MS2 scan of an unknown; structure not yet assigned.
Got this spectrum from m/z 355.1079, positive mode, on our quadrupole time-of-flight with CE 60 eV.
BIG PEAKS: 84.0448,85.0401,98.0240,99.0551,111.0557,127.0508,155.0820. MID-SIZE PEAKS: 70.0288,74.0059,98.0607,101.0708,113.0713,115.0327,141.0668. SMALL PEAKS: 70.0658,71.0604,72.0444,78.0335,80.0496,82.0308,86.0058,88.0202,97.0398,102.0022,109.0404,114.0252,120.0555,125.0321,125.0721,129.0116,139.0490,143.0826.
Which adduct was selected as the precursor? [M+H]+. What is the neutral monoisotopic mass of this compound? 354.0998. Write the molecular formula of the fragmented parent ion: C14H19N4O5S+. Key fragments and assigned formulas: 155.0820 C7H11N2O2+, 127.0508 C5H7N2O2+, 111.0557 C5H7N2O+, 98.0240 C4H4NO2+, 84.0448 C4H6NO+. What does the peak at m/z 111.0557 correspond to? C5H7N2O+. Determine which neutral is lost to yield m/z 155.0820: C7H8N2O3S. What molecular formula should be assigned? C14H18N4O5S. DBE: 8. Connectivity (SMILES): CCN(C(=O)CSCC(=O)Nc1cc(C)on1)C1CC(=O)NC1=O. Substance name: N-(2,5-dioxopyrrolidin-3-yl)-N-ethyl-2-({[(5-methyl-1,2-oxazol-3-yl)carbamoyl]methyl}sulfanyl)acetamide.
